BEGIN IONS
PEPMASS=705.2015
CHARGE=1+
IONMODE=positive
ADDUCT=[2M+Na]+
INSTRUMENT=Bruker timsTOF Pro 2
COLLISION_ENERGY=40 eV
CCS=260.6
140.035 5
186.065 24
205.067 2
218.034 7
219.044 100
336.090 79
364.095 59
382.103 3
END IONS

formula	C15H15N7OS
precursor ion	C30H30N14NaO2S2+
fragments	364.095 C15H15N7NaOS+, 186.065 C8H9N3NaO+, 140.035 C7H5N2Na+
smiles	Cn1cc(N2CCC(Sc3nnnn3-c3ccccc3)C2=O)cn1
